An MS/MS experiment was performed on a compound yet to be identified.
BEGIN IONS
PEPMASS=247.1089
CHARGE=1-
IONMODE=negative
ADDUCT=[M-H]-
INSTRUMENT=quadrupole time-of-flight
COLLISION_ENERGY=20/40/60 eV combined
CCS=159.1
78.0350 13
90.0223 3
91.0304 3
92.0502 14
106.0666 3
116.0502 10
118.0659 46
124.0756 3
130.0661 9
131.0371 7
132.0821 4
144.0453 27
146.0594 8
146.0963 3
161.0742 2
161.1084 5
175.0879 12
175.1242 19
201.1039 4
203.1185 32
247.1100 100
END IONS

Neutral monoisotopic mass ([M-H]-): 247.1089 + 1.0073 = 248.1162 Da
Candidates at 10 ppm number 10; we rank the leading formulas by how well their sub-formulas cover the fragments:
C13H16N2O3 +0.3 ppm, 96%
C7H17N6O2P +4.5 ppm, 89%
C11H13FN6 -9.7 ppm, 77%
C11H18F2N2S +1.2 ppm, 50%
Annotation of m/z 175.1242 as C11H15N2- requires C13H16N2O3; C7H17N6O2P cannot supply it.
The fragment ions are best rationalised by C13H16N2O3 (delta +0.3 ppm, RDBE 7).
Formulas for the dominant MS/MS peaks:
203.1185 C12H15N2O-, loss of carbon dioxide (CO2)
175.1242 C11H15N2-, loss of C2O3
175.0879 C10H11N2O-, loss of C3H4O2
144.0453 C9H6NO-, loss of C4H9NO2
118.0659 C8H8N-, loss of C5H7NO3
92.0502 C6H6N-, loss of C7H9NO3
78.0350 C5H4N-, loss of C8H11NO3
Possible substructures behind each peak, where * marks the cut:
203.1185 *C(C)N(C)C(=O)C1CC1c1cccnc1
175.0879 *N(C)C(=O)C1CC1c1cccnc1
144.0453 *C(=O)C1CC1c1cccnc1
118.0659 *C1CC1c1cccnc1
Top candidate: 2-{N-methyl-1-[2-(pyridin-3-yl)cyclopropyl]formamido}propanoic acid, C13H16N2O3, SMILES C(C)(C(=O)O)N(C)C(=O)C1CC1c1cccnc1
